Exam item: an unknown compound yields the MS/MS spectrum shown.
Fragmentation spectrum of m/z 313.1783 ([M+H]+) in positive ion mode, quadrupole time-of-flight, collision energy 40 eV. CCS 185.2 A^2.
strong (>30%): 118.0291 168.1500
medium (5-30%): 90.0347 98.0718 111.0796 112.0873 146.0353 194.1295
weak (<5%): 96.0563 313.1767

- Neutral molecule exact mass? 312.1699
- State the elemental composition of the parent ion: C16H21N6O+
- Fragment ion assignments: 194.1295 C10H16N3O+; 168.1500 C9H18N3+; 146.0353 C7H4N3O+; 112.0873 C5H10N3+; 98.0718 C4H8N3+; 96.0563 C4H6N3+
- Composition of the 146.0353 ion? C7H4N3O+
- Fragment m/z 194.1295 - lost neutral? C6H5N3
- Deduce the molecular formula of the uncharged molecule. C16H20N6O
- Note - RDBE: 10
- Groups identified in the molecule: amide, benzene ring, pyrazole
- Proposed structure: c1(CC(C)(C)C)cc(NC(=O)c2ccc3[nH]nnc3c2)n(C)n1
- Name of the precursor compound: N-[3-(2,2-dimethylpropyl)-1-methyl-1H-pyrazol-5-yl]-1H-1,2,3-benzotriazole-5-carboxamide
